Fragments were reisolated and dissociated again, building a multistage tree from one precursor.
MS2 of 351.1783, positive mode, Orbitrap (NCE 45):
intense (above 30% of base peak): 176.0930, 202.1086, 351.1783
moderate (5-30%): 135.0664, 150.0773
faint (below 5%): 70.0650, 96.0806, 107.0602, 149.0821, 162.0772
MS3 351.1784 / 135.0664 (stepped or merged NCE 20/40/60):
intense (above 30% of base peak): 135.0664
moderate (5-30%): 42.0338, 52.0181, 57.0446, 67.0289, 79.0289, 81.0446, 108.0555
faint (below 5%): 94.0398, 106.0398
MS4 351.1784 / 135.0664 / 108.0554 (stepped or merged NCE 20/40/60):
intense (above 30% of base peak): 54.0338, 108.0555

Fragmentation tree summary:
C16H19N10+, minus C10H12N6 gives C6H7N4+, minus CHN gives C5H6N3+
Adduct: [M+H]+
Formula: C16H18N10
Smiles: Cc1nnc2ccc(N3CCN(c4ncnc5c4ncn5C)CC3)nn12
